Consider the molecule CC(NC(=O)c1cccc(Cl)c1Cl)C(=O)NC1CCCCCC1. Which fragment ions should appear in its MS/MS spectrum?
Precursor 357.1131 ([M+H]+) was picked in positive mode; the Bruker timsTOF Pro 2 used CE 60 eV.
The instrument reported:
Peak m/z | 97.1019 | 108.9847 | 144.9617 | 172.9565
rel. int. | 3 | 13 | 54 | 100
assignment | C7H13+ | C6H2Cl+ | C6H3Cl2+ | C7H3Cl2O+
CCS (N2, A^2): 187.5
